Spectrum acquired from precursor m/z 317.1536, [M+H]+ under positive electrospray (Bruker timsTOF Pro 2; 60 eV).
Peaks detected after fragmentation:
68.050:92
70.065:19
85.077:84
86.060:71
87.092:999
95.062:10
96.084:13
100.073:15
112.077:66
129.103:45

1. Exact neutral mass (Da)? 316.1457
2. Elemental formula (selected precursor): C14H25N2O4S+
3. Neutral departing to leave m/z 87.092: C10H14O4S
4. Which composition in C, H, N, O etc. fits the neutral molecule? C14H24N2O4S
5. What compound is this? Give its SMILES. O=C(C(C)S(=O)(=O)C1CCCC1)N1CCN(C(C)=O)CC1
6. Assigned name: 1-(4-acetylpiperazin-1-yl)-2-(cyclopentanesulfonyl)propan-1-one
